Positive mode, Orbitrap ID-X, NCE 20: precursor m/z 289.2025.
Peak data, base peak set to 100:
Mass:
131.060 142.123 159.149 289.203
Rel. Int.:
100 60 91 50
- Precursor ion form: [M+H]+
- Formula: C16H24N4O
- Which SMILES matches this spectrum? COCCN1CCC(NCc2ccc3nc[nH]c3c2)CC1
